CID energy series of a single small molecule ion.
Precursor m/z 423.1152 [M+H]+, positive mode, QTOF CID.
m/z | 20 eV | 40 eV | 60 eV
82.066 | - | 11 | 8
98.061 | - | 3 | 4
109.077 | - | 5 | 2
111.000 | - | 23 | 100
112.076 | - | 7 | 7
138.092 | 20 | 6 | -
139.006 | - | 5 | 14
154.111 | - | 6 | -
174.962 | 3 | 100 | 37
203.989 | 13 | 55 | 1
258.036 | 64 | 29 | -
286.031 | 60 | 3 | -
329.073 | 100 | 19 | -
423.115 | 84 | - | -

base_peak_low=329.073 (C14H18ClN2O3S+); base_peak_high=111.000 (C6H4Cl+)
1. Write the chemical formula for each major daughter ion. 329.073 C14H18ClN2O3S+, 286.031 C12H13ClNO3S+, 258.036 C11H13ClNO2S+, 203.989 C7H7ClNO2S+, 174.962 C6H4ClO2S+, 138.092 C8H12NO+, 111.000 C6H4Cl+, 82.066 C5H8N+
2. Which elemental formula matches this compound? C20H23ClN2O4S
3. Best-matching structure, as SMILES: O=C(NCCOc1ccccc1)C1CCN(S(=O)(=O)c2ccc(Cl)cc2)CC1
